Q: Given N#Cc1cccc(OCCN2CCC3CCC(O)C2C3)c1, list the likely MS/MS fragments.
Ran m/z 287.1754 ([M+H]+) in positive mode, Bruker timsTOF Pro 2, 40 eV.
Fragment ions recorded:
[79.055, 41] "C6H7+"
[81.070, 19] "C6H9+"
[82.066, 33] "C5H8N+"
[91.055, 16] "C7H7+"
[146.061, 29] "C9H8NO+"
[168.139, 18] "C10H18NO+"
[175.087, 100] "C10H11N2O+"
[287.176, 66] "C17H23N2O2+"
Ion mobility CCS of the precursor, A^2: 174.8
